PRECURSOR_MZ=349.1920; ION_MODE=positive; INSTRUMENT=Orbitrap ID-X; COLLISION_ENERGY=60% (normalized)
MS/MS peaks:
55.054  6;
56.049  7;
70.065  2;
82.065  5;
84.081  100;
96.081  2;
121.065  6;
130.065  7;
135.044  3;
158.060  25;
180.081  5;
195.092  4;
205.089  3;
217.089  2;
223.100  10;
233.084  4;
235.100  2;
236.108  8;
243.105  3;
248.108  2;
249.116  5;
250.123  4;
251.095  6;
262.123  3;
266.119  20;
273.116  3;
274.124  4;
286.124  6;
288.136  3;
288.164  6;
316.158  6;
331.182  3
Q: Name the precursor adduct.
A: [M+H]+
Q: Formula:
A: C22H24N2O2
Q: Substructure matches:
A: alcohol, methoxy, secondary amine, benzene ring, pyridine, piperidine
Q: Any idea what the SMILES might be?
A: COc1ccc(-c2cc(C(O)C3CCCCN3)c3ccccc3n2)cc1
